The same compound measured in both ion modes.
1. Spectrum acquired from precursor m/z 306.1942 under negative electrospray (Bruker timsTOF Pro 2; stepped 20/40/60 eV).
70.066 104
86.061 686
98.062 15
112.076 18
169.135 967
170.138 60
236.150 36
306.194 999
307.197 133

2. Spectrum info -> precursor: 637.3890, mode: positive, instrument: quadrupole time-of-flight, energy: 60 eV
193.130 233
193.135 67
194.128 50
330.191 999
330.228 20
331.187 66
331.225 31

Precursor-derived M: 307.2015 from 306.1942 as [M-H]-, 307.1999 from 637.3890 as [2M+Na]+.
Formula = C15H25N5O2
Fragments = from the [2M+Na]+ precursor, 330.191 C15H25N5NaO2+, 194.128 C10H16N3O+, 193.130 C9H18N2NaO+
Smiles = CCCC(=O)N1CCCN(C(=O)Nc2cc(C)nn2C)CC1
